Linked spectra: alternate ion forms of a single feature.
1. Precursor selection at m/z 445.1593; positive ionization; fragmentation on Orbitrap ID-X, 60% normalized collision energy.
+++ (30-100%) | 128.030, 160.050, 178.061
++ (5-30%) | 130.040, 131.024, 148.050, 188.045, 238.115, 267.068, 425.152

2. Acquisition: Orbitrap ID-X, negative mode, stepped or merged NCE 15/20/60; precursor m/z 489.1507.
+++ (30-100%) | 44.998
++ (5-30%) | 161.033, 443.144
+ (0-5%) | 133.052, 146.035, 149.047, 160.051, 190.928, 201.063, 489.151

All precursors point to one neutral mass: 444.1520 from 445.1593 as [M+H]+, 444.1525 from 489.1507 as [M+HCOO]-.
Deduce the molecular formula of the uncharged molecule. C21H19F3N6O2
Which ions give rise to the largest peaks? from the [M+H]+ precursor, 425.152 C21H19F2N6O2+; 238.115 C12H14F2N3+; 188.045 C9H6N3O2+; 160.050 C8H6N3O+; 128.030 C6H4F2N+
Putative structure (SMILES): O=C(Cn1cnc2ncccc2c1=O)N1CC2CN(c3ccc(C(F)(F)F)cn3)CC2C1
